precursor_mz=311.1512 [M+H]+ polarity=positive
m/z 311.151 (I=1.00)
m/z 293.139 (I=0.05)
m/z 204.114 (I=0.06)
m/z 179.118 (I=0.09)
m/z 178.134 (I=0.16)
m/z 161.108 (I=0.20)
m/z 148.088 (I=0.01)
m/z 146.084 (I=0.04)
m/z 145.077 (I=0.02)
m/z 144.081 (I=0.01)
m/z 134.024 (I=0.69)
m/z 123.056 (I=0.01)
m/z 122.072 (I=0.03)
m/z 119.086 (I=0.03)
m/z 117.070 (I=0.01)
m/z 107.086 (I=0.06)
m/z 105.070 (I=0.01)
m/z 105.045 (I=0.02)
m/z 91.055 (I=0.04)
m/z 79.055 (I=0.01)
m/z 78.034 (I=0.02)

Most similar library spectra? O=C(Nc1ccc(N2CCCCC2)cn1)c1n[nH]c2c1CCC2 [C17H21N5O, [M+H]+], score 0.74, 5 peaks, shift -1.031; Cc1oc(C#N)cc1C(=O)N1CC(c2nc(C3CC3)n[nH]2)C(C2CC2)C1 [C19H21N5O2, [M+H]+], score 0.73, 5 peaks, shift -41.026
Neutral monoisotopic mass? 310.1430
Possible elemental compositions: C17H18N4O2 (+3.1 ppm), C13H26O6S (-3.5 ppm), C12H24FN2O4P (-6.0 ppm); 32 CHNOPSFCl formulas within 10 ppm
Elemental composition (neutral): C17H18N4O2
What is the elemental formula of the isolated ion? C17H19N4O2+
Determine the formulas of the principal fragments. 293.139 C17H17N4O+, 204.114 C11H14N3O+, 178.134 C10H16N3+, 161.108 C10H13N2+, 146.084 C9H10N2+, 134.024 C7H4NO2+, 122.072 C6H8N3+
List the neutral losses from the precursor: H2O (water) to 293.139
Which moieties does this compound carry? amide, nitrile, furan, pyrimidine
Tentative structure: Cc1oc(C#N)cc1C(=O)Nc1ncc2c(n1)CCC(C)(C)C2
Which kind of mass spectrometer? Bruker timsTOF Pro 2
CE: 20/40/60 eV combined
Collision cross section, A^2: 181.0
